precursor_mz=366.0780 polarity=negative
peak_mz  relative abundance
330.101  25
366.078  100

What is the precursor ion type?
[M+Cl]-
Suggest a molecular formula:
C17H18ClN3O2
Structure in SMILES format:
c1cc(CC(=O)NCCNC(=O)c2ccc(C)nc2)ccc1Cl
Which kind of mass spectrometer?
Orbitrap ID-X
Energy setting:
15% (normalized)
